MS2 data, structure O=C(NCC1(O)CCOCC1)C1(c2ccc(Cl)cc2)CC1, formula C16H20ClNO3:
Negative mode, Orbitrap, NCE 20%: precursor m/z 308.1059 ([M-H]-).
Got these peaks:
Dominant (above 30% of base peak): m/z 308.1061 [C16H19ClNO3-]
Intermediate (5-30%): m/z 41.9980 [CNO-],156.0662 [C7H10NO3-]
